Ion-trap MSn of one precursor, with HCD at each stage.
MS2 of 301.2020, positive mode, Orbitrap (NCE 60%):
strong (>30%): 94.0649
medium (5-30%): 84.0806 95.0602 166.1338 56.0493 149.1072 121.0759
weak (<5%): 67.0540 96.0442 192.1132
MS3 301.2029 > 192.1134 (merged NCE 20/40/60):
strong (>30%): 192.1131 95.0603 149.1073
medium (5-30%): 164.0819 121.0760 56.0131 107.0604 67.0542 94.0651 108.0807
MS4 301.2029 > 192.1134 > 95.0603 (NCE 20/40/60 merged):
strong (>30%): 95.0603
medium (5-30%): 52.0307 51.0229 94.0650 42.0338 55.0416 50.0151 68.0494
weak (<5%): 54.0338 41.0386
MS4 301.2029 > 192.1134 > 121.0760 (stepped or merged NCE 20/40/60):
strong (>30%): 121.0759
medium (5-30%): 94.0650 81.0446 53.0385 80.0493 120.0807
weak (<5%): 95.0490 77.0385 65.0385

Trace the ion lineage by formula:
C17H25N4O+ -(C7H11N)-> C10H14N3O+ -(C5H7NO)-> C5H7N2+
C17H25N4O+ -(C7H11N)-> C10H14N3O+ -(C3H5NO)-> C7H9N2+
Question: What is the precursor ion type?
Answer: [M+H]+
Question: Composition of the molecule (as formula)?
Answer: C17H24N4O
Question: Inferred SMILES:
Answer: c1ccn(C(C)CC(=O)N2CCC(c3ccnn3C)CC2)c1
